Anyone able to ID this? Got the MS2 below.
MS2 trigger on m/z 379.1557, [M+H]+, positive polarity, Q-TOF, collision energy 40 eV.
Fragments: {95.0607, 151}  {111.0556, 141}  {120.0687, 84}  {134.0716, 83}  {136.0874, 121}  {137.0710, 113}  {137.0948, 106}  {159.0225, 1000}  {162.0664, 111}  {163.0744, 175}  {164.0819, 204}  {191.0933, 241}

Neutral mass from [M+H]+: 379.1557 - 1.0073 = 378.1484 Da.
Formula: C16H22N6O3S, +2.7 ppm, RDBE 9 (one of 113 candidates at 10 ppm).
Product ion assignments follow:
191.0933 C9H11N4O+, loss of C7H12N2O2S
164.0819 C8H10N3O+, loss of C8H13N3O2S
162.0664 C8H8N3O+, loss of C8H15N3O2S
159.0225 C5H7N2O2S+, loss of C11H16N4O
137.0710 C7H9N2O+, loss of C9H14N4O2S
136.0874 C7H10N3+, loss of C9H13N3O3S
134.0716 C7H8N3+, loss of C9H15N3O3S
120.0687 C7H8N2+, loss of C9H15N4O3S
95.0607 C5H7N2+, loss of C11H16N4O3S
Which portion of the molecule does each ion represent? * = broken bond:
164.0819 *C1CC(=O)N(*)C1c1ccnn1C
162.0664 *C1CC(=O)N(*)C1c1ccnn1C
159.0225 *S(=O)(=O)c1cnn(C)c1C
137.0710 *NC1CC(=O)N(C2CC2)C1*
Result: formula C16H22N6O3S, SMILES Cc1c(S(=O)(=O)NC2CC(=O)N(C3CC3)C2c2ccnn2C)cnn1C
